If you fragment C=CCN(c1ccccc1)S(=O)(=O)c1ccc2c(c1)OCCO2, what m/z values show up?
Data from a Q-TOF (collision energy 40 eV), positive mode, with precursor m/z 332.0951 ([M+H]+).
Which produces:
132.082 [1000], 133.089 [706], 106.066 [274], 104.050 [252], 118.066 [151], 135.045 [130], 117.058 [79], 107.013 [62], 116.062 [51], 77.039 [44], 115.055 [32], 91.055 [30]
